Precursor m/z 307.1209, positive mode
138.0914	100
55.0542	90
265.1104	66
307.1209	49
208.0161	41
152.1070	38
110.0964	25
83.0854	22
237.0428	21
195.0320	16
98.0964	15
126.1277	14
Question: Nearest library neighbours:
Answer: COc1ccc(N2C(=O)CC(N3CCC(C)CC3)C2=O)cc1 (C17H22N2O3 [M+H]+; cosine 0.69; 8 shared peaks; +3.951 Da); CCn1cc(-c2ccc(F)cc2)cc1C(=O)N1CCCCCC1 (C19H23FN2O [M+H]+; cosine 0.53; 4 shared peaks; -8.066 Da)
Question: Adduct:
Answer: [M+H]+
Question: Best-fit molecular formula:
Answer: C16H19ClN2O2
Question: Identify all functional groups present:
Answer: imide, tertiary amine, benzene ring, aryl chloride
Question: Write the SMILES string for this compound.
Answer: O=C1CC(N2CCCCCC2)C(=O)N1c1ccc(Cl)cc1
Question: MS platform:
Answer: Orbitrap ID-X
Question: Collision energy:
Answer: NCE 45
